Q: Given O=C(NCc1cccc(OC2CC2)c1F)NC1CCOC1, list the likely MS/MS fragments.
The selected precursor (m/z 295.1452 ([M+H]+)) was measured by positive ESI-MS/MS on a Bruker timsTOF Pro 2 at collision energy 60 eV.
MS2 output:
Dominant (> 30 %): 115.055 [C9H7+] 91.055 109.045 [C7H6F+]
Intermediate (5–30 %): 96.037 [C6H5F+] 125.040 [C7H6FO+] 117.071 77.039 83.030 [C5H4F+] 145.066 149.039 [C9H6FO+] 127.055 [C7H8FO+] 122.053 [C8H7F+]
